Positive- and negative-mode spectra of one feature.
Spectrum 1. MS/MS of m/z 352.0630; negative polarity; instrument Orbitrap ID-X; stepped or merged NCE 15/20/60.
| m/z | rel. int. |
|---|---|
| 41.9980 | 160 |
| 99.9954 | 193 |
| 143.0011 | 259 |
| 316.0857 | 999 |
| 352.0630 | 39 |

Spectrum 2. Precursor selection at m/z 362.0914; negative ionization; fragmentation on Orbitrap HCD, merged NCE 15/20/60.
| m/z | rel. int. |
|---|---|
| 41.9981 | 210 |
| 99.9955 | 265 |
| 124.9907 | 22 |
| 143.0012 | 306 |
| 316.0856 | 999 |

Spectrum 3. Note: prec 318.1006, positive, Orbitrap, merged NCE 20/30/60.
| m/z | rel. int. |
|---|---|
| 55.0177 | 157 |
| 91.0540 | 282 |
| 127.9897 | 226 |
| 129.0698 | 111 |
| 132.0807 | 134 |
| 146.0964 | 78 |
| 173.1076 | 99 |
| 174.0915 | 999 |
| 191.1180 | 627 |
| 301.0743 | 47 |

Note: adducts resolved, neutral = 317.0936 from 352.0630 as [M+Cl]-; 317.0932 from 362.0914 as [M+HCOO]-; 317.0933 from 318.1006 as [M+H]+.
1. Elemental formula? C16H16ClN3O2
2. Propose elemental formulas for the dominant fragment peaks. from the [M+H]+ precursor, 191.1180 C11H15N2O+, 174.0915 C11H12NO+, 127.9897 C5H3ClNO+, 91.0540 C7H7+, 55.0177 C3H3O+
3. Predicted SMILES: O=C1CCC(NC(=O)c2cc(Cl)c[nH]2)C(c2ccccc2)N1
